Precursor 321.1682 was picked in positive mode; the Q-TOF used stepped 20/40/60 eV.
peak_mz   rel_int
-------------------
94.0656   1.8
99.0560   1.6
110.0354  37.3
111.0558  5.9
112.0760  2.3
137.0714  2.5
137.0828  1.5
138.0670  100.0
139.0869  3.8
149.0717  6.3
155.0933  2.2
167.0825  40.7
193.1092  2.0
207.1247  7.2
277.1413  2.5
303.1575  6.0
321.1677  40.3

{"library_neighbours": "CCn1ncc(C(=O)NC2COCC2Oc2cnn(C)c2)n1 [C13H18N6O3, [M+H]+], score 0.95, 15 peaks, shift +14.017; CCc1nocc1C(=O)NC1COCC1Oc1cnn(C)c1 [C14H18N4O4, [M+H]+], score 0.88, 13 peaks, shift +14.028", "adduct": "[M+H]+", "formula": "C14H20N6O3", "fragments": "303.1575 C14H19N6O2+, 207.1247 C10H15N4O+, 167.0825 C8H11N2O2+, 149.0717 C8H9N2O+, 139.0869 C7H11N2O+, 138.0670 C6H8N3O+, 111.0558 C5H7N2O+, 110.0354 C4H4N3O+", "rdbe": "8", "smiles": "n1c(C(=O)NC2COCC2Oc2cnn(C)c2)c(C)nn1CC"}
